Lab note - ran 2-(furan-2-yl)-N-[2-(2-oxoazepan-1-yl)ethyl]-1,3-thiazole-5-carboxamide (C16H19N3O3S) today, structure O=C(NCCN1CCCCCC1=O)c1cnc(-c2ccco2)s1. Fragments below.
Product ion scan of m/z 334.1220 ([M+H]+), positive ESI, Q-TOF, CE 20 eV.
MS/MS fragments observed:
Big peaks [>30%]: 139.124 [C8H15N2+], 140.108 [C8H14NO+], 183.114 [C9H15N2O2+], 334.123 [C16H20N3O3S+]
Mid-size peaks [5-30%]: 152.017 [C7H6NOS+], 177.997 [C8H4NO2S+], 221.039 [C10H9N2O2S+], 316.112 [C16H18N3O2S+]
Small peaks [<5%]: 165.103 [C9H13N2O+]
Collision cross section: 180.5
